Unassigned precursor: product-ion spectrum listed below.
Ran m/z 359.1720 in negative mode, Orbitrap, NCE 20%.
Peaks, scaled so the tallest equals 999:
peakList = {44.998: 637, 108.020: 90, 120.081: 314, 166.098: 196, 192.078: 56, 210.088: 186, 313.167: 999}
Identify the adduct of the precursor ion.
[M+HCOO]-
Molecular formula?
C17H22N4O2
Predicted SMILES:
Cc1ccc(NC(=O)Nc2cnn(C3CCOCC3)c2)cc1C
